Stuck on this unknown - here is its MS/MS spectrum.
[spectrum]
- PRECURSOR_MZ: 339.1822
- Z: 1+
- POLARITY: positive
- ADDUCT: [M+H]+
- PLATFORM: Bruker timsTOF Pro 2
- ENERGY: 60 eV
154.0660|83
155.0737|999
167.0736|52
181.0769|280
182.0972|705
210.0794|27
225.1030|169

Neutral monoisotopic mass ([M+H]+): 339.1822 - 1.0073 = 338.1749 Da
Formula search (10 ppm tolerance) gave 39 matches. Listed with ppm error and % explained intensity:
C10H24FN8O2P +1.6 ppm, 97%
C19H22N4O2 +1.9 ppm, 100%
C12H19FN10O +6.5 ppm, 88%
C15H18N10 +9.9 ppm, 92%
C24H22N2 -10.0 ppm, 92%
Fragments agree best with C19H22N4O2, which has 11 rings plus double bonds and a +1.9 ppm error.
Fragment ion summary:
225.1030 C14H13N2O+, loss of C5H10N2O
182.0972 C13H12N+, loss of C6H11N3O2
181.0769 C12H9N2+, loss of C7H14N2O2
167.0736 C12H9N+, loss of C7H14N3O2
155.0737 C11H9N+, loss of C8H14N3O2
154.0660 C11H8N+, loss of C8H15N3O2
Suggested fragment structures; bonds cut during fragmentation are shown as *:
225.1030 *C(=O)NC(C)c1ccc(-c2ccncc2)cc1
182.0972 *C(C)c1ccc(-c2ccncc2)cc1
181.0769 *NC(*)c1ccc(-c2ccncc2)cc1
167.0736 *C(*)c1ccc(-c2ccncc2)cc1
Record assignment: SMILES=CC(=O)NC1CN(C(=O)NC(C)c2ccc(-c3ccncc3)cc2)C1; formula=C19H22N4O2
WARNING: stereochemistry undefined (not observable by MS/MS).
